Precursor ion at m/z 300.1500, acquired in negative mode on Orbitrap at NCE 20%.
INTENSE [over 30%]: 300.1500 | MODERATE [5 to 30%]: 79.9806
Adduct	[M-H]-
Neutral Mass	301.1572
Formula	C12H23N5O2S
Precursor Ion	C12H22N5O2S-
Groups	tertiary amine; sulfonamide; piperidine
Smiles	CCn1c(C)nnc1CN1CCCCC1CS(N)(=O)=O
